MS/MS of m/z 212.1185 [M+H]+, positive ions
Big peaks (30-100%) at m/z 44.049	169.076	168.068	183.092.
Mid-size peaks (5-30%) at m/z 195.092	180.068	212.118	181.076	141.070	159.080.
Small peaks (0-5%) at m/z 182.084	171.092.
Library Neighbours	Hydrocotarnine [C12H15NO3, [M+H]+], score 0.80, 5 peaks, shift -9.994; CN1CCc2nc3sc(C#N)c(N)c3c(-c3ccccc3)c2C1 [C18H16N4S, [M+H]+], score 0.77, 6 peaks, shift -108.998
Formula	C13H13N3
Class	Organoheterocyclic compounds > Benzazepines
Smiles	c1cnc2cc3c(cc2n1)C1CNCC3C1
Name	Varenicline
Instrument	Orbitrap ID-X
Collision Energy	60% (normalized)
